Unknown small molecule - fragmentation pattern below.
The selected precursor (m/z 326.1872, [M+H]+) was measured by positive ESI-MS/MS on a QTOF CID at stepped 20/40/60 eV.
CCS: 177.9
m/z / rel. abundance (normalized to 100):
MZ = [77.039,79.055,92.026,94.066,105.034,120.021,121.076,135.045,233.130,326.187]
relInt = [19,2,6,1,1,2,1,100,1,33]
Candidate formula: C19H23N3O2. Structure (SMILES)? COc1ccccc1C(=O)N(Cc1cccnc1)CC1CCNC1.
